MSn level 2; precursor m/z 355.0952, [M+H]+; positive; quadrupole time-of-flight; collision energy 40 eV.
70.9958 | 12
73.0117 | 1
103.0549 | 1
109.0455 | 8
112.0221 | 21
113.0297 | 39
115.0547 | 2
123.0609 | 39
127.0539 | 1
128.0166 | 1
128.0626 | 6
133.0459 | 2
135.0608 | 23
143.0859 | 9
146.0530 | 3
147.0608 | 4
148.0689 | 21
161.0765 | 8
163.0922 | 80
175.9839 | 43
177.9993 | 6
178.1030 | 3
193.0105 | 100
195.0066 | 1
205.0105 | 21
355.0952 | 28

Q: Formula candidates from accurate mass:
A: C16H11FN6O3 (+0.7 ppm), C16H19FN2O2S2 (+2.0 ppm), C12H20Cl2F4N2O (-2.7 ppm), C14H16FN4O4P (-3.9 ppm), C16H20ClN2O3P (-5.9 ppm); 121 CHNOPSFCl formulas within 10 ppm
Q: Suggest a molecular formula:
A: C16H19FN2O2S2
Q: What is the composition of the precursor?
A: C16H20FN2O2S2+
Q: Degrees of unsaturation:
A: 8
Q: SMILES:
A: Cc1nc(C)c(S(=O)(=O)N2CCCC2c2ccc(F)cc2C)s1
